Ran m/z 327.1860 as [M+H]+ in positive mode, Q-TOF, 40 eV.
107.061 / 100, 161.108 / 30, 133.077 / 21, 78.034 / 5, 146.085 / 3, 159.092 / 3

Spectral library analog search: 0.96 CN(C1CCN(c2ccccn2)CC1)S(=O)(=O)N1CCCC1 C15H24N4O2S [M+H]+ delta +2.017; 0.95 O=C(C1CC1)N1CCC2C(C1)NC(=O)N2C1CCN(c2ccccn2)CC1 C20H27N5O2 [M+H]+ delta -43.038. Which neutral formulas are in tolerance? C10H21F3N8O (-1.0 ppm), C15H23F5N2 (+1.8 ppm), C15H26N4O2S (+3.3 ppm), C20H26N2S (-9.0 ppm); 29 CHNOPSFCl formulas within 10 ppm. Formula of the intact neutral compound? C15H26N4O2S. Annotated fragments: 161.108 C10H13N2+, 133.077 C8H9N2+, 107.061 C6H7N2+, 78.034 C5H4N+. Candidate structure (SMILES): CC(C)N(C)S(=O)(=O)N(C)C1CCN(c2ccccn2)CC1.
